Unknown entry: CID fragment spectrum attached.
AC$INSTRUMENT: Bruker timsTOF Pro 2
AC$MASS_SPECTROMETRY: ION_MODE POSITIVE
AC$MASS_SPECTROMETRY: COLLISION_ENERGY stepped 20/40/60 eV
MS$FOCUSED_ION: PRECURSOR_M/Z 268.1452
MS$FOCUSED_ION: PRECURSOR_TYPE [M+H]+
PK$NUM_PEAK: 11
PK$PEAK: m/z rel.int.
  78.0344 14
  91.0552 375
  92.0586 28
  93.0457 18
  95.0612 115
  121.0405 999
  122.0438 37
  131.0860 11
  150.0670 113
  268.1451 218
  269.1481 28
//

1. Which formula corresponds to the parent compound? C16H17N3O
2. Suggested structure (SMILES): CC1CN(C(=O)Nc2ccncc2)C1c1ccccc1
